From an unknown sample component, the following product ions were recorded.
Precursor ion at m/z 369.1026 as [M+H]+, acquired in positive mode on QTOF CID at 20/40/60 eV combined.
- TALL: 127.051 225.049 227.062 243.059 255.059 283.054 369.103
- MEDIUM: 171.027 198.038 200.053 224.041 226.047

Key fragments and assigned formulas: 283.054 C15H11N2O2S+, 255.059 C14H11N2OS+, 243.059 C13H11N2OS+, 225.049 C13H9N2S+, 127.051 C5H7N2O2+
Neutral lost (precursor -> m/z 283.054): C3H6N2O
Anyone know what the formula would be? C18H16N4O3S
Double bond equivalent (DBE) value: 13
Does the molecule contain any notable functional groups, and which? amide; urea; benzene ring; thiophene; pyrimidine
Proposed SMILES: Cc1sc2ncn(CC(=O)N3CCNC3=O)c(=O)c2c1-c1ccccc1
